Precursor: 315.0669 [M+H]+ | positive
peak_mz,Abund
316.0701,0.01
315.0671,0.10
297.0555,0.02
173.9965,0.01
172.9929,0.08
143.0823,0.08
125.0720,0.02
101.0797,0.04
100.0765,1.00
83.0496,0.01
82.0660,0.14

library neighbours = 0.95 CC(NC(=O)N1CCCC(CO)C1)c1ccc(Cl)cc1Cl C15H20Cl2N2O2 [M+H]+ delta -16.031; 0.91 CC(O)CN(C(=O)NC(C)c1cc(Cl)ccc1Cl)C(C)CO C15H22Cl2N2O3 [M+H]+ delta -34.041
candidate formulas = C7H15ClF4N4OS (+1.6 ppm), C14H16Cl2N2O2 (+2.4 ppm), C15H13F3O2S (+2.5 ppm), C12H12ClF5N2 (-4.1 ppm), C15H11ClN4O2 (+8.2 ppm); 81 CHNOPSFCl formulas within 10 ppm
formula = C14H16Cl2N2O2
smiles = C#CCC(CO)NC(=O)NC(C)c1cc(Cl)ccc1Cl
instrument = Bruker timsTOF Pro 2
collision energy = 20 eV
ccs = 167.0
